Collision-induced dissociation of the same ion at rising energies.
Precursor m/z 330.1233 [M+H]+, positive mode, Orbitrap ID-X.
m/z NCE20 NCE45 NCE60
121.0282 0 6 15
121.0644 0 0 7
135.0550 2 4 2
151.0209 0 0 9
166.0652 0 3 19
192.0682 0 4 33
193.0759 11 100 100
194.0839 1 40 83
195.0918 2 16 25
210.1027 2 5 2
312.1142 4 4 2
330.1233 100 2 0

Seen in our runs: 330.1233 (C20H16N3O2+) tops the low-energy scan, 193.0759 (C13H9N2+) tops the high-energy scan.
- For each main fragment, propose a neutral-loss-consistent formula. 195.0918 C13H11N2+, 194.0839 C13H10N2+, 193.0759 C13H9N2+, 192.0682 C13H8N2+, 121.0282 C7H5O2+
- Molecular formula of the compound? C20H15N3O2
- Structural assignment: O=C(NNc1c2ccccc2nc2ccccc12)c1ccc(O)cc1
- What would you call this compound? N'-(acridin-9-yl)-4-hydroxybenzohydrazide
